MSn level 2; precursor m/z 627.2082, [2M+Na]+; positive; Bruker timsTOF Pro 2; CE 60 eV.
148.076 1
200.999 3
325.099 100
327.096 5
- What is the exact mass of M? 302.1089
- Empirical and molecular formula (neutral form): C16H18N2O2S
- Annotation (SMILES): CN(C(=O)c1csc2ccccc12)C1(C(N)=O)CCCC1
